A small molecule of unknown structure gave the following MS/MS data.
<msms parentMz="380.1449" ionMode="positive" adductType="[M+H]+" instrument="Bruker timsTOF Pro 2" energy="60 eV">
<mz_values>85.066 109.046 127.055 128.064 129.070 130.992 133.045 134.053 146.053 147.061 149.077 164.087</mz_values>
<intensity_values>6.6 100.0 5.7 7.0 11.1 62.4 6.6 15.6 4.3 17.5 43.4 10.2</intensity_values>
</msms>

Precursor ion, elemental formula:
C18H23FN3O3S+
Fragment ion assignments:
164.087 C10H11FN+, 149.077 C10H10F+, 147.061 C10H8F+, 134.053 C9H7F+, 109.046 C7H6F+
Informative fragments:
109.046 = fluorobenzyl
Which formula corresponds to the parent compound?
C18H22FN3O3S
Resolved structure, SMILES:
C1CC(c2cccc(F)c2)N(S(=O)(=O)c2cnn(C3CCOCC3)c2)C1
